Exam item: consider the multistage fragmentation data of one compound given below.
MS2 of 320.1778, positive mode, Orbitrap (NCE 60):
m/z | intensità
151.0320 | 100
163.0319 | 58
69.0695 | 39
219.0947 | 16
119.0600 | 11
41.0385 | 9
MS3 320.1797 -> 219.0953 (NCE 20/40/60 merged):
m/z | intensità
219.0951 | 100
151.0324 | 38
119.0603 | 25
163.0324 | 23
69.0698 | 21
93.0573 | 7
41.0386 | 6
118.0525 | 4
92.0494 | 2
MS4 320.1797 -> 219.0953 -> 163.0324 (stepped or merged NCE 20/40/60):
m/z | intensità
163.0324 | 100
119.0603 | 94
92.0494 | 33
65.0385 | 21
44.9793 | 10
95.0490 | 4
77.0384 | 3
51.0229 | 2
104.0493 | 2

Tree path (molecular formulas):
C17H26N3OS+ -(C5H11NO)-> C12H15N2S+ -(C4H8)-> C8H7N2S+
Which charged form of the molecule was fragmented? [M+H]+
Formula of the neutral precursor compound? C17H25N3OS
Proposed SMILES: N(C(=O)CCCC)C(=S)Nc1ccccc1N1CCCCC1
